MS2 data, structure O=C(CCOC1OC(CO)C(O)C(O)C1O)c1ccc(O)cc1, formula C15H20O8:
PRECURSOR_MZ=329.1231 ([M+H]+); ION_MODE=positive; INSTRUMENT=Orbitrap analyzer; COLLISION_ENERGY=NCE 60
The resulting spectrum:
65.0384	0.04 C5H5+
73.0282	0.05 C3H5O2+
85.0282	0.05 C4H5O2+
119.0490	0.04 C8H7O+
121.0282	1.00 C7H5O2+
121.0647	0.04 C8H9O+
149.0597	0.07 C9H9O2+
